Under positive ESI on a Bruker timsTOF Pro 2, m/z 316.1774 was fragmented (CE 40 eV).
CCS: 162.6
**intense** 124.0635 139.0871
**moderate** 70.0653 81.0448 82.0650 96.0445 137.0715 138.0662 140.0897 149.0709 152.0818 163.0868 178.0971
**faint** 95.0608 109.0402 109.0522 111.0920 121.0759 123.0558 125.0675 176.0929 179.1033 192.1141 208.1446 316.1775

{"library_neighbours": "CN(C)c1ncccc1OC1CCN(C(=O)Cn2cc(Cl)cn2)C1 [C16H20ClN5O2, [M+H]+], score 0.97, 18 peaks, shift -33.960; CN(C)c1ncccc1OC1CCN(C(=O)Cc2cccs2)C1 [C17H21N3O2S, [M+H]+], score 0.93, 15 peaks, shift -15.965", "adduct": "[M+H]+", "candidate_formulas": "C16H21N5O2 (+1.9 ppm), C16H29NOS2 (+3.4 ppm), C13H25ClF3N3 (+3.8 ppm); 24 CHNOPSFCl formulas within 10 ppm", "formula": "C16H21N5O2", "precursor_ion": "C16H22N5O2+", "rdbe": "9", "groups": "amide; pyridine; pyrrolidine; pyrazole", "smiles": "CN(C)c1ncccc1OC1CCN(C(=O)Cn2cccn2)C1"}
